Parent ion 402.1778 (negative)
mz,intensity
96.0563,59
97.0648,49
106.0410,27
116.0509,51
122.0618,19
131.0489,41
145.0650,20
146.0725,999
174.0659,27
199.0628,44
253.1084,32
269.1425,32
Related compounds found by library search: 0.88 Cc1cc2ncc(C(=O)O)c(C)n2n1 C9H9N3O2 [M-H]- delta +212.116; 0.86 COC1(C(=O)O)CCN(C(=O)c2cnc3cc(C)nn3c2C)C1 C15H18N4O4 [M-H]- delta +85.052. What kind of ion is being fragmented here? [M+HCOO]-. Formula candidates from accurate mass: C13H24ClN9O (+1.0 ppm), C18H23N5O3 (-1.4 ppm), C16H20FN9 (-8.3 ppm), C13H29FN3O5P (-9.2 ppm); 46 CHNOPSFCl formulas within 10 ppm. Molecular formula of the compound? C18H23N5O3. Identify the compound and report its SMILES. CNC(=O)C12CCOCC1CN(C(=O)c1cnc3cc(C)nn3c1C)C2. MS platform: Bruker timsTOF Pro 2. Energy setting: 60 eV. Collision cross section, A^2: 195.7.
